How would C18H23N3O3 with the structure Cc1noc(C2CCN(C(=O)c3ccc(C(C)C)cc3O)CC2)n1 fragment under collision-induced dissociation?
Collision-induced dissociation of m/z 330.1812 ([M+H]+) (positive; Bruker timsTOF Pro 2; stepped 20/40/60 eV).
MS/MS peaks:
m/e                   relative abundance
-------------------------------------------
163.076               100
168.114               40
148.053               18
120.058               11
330.181               7
91.055                5
119.050               4
84.081                4
112.076               3
